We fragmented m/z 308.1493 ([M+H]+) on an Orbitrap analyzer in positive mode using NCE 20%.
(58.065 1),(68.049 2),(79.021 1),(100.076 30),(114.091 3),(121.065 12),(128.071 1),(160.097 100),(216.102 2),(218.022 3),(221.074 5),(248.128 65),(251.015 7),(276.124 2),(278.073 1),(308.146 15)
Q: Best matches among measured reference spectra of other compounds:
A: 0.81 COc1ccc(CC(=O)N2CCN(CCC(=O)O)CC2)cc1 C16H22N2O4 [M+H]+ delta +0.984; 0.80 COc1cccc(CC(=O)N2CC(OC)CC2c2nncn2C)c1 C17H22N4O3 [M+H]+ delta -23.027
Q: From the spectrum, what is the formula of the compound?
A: C16H21NO5
Q: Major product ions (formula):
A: 248.128 C14H18NO3+, 160.097 C7H14NO3+, 121.065 C8H9O+, 100.076 C5H10NO+
Q: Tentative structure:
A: COC(=O)C1CC(OC)CN1C(=O)Cc1cccc(OC)c1
